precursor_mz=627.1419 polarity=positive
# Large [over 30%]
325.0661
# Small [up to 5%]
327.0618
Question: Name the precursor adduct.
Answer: [2M+Na]+
Question: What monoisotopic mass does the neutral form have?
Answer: 302.0759
Question: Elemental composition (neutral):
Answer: C12H18N2O3S2
Question: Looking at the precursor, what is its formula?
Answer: C24H36N4NaO6S4+
Question: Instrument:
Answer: Bruker timsTOF Pro 2
Question: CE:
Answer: 20 eV
Question: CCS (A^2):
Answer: 230.0
